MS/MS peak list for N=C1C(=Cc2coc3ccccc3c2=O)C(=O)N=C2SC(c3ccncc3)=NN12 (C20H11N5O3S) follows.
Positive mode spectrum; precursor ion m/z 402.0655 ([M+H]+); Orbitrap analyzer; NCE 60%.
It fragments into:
tall, over 30%: [105.045, 123.014, 196.039, 222.078, 224.034]
medium, 5 to 30%: [79.042, 120.056, 121.028, 137.017, 179.039, 195.067, 221.070]
short, up to 5%: [78.034, 140.050, 194.071, 282.045]
